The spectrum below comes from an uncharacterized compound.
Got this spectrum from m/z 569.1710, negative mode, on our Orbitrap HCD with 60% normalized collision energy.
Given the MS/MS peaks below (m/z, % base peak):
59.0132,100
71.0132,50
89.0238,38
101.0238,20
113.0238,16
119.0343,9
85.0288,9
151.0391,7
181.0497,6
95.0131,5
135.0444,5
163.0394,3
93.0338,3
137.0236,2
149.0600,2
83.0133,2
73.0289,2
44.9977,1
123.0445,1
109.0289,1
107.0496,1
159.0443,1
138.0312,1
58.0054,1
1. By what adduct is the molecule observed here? [M+HCOO]-
2. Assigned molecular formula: C21H32O15
3. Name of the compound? Rehmannioside A
4. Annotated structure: OCC1OC(OCC2OC(OC3OC=CC4C(O)C5OC5(CO)C34)C(O)C(O)C2O)C(O)C(O)C1O
5. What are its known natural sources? Rehmannia glutinosa
